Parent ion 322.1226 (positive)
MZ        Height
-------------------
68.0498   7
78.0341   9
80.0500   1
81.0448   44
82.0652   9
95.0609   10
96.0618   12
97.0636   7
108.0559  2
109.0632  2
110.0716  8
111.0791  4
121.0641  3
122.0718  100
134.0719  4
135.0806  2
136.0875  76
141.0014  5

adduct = [M+H]+
neutral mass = 321.1147
formula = C15H19N3O3S
rdbe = 8
smiles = CCOc1ccc(S(=O)(=O)Cc2nnc(C3CC3)n2C)cc1
instrument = Bruker timsTOF Pro 2
collision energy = 60 eV
ccs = 178.4
